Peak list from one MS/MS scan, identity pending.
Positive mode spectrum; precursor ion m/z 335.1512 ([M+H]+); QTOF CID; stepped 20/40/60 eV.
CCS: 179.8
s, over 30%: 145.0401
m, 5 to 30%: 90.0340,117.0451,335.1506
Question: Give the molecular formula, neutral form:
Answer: C19H18N4O2
Question: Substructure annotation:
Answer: amide, lactam, benzene ring, pyrazole
Question: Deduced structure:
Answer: CN(C(=O)c1cccc2cn[nH]c12)C1CCN(c2ccccc2)C1=O
